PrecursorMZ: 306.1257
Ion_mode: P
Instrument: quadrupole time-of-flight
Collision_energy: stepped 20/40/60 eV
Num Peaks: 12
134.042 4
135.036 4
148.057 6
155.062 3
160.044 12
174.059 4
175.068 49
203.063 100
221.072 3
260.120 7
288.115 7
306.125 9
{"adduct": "[M+H]+", "formula": "C15H16FN3O3", "smiles": "Cc1nc2cc(F)cc(C(=O)N(C)C(C)C(=O)O)c2nc1C", "name": "2-[1-(7-fluoro-2,3-dimethylquinoxalin-5-yl)-N-methylformamido]propanoic acid"}
